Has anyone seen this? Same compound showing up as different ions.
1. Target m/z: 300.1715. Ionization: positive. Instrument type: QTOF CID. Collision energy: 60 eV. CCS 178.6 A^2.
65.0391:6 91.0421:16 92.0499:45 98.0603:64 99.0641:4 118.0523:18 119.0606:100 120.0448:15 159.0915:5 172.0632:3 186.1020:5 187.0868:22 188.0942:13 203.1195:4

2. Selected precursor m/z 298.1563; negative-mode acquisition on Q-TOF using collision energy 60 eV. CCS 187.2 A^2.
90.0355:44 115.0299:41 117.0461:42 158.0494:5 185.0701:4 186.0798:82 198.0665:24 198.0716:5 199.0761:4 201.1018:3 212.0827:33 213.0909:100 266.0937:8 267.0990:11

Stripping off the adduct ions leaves 299.1642 from 300.1715 as [M+H]+, 299.1636 from 298.1563 as [M-H]-.
FORMULA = C17H21N3O2
FRAGMENTS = from the [M-H]- precursor, 267.0990 C15H13N3O2-; 212.0827 C12H10N3O-; 198.0665 C11H8N3O-; 186.0798 C11H10N2O-; 90.0355 C6H4N-
SMILES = CCc1cc(=O)[nH]c(-c2cccc(NC(=O)C(C)(C)C)c2)n1
